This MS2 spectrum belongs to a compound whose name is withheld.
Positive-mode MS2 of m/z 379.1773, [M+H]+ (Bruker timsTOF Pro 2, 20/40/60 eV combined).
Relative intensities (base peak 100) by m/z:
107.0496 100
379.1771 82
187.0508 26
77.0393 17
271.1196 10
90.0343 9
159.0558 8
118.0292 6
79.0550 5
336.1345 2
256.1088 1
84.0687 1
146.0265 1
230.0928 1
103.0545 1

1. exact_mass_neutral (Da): 378.1692
2. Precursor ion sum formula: C21H23N4O3+
3. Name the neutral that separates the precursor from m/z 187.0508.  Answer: C11H16N2O
4. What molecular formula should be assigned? C21H22N4O3
5. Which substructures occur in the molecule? amide, phenol, tertiary amine, benzene ring, piperazine
6. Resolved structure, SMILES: Cc1nnc(-c2cccc(C(=O)N3CCN(Cc4cccc(O)c4)CC3)c2)o1
